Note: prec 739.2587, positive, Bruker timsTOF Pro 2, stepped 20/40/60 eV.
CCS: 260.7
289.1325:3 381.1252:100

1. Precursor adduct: [2M+Na]+
2. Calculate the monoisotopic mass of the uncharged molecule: 358.1351
3. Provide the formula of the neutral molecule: C19H22N2O3S
